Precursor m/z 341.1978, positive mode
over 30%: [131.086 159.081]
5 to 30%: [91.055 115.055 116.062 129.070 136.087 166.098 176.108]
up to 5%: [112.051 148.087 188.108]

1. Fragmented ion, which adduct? [M+H]+
2. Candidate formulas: C13H30Cl2N6 (-1.1 ppm), C16H25FN4O3 (-1.6 ppm), C19H24N4O2 (+1.8 ppm), C14H24F4N4O (+5.6 ppm); 37 CHNOPSFCl formulas within 10 ppm
3. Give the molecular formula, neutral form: C19H24N4O2
4. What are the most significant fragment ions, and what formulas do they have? 166.098 C8H12N3O+; 159.081 C11H11O+; 131.086 C10H11+; 116.062 C9H8+; 91.055 C7H7+
5. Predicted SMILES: O=C(NCC1CCOC1c1nnc(C)[nH]1)c1cc(C)ccc1C1CC1
6. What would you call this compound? 2-cyclopropyl-5-methyl-N-{[(2S,3S)-2-(5-methyl-4H-1,2,4-triazol-3-yl)oxolan-3-yl]methyl}benzamide
7. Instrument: Bruker timsTOF Pro 2
8. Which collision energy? 40 eV
9. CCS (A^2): 185.1
